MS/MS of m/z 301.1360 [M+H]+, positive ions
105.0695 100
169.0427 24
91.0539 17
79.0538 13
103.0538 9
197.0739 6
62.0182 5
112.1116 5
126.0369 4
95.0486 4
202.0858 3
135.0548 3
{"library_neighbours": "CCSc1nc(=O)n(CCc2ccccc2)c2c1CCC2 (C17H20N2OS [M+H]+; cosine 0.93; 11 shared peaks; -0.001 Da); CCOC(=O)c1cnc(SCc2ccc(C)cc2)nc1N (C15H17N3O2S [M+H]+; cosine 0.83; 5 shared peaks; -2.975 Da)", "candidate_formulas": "C15H22FO3P (-1.1 ppm), C9H16N8O4 (-2.4 ppm), C17H20N2OS (-3.0 ppm); 20 CHNOPSFCl formulas within 5 ppm", "formula": "C17H20N2OS", "fragments": "95.0486 C6H7O+; 79.0538 C6H7+", "smiles": "Cc1nc(-c2ccc(C(=O)NC3CCCCC3)cc2)cs1", "instrument": "Orbitrap ID-X", "collision_energy": "NCE 60%"}
